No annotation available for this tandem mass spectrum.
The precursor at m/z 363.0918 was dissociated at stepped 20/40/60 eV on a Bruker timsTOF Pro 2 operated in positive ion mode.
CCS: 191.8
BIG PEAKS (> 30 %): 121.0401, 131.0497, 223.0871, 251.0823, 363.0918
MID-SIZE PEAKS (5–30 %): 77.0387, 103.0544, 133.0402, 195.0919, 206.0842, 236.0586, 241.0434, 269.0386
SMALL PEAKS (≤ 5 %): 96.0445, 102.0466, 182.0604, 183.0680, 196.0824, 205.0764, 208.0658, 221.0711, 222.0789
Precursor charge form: [M+H]+
What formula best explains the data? C19H14N4O2S
What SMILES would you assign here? O=C(Nc1ccncc1)c1oc2ccccc2c1CSc1ncccn1
